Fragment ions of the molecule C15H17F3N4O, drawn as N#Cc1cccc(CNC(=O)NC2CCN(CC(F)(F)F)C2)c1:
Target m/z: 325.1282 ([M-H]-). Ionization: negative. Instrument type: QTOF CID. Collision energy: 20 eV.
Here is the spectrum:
# LARGE (over 30%)
131.061 [C8H7N2-], 305.123 [C15H15F2N4O-], 325.129 [C15H16F3N4O-]
# MEDIUM (5 to 30%)
102.036, 157.037, 157.041 [C9H5N2O-]
# SMALL (up to 5%)
151.069
CCS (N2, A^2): 177.4
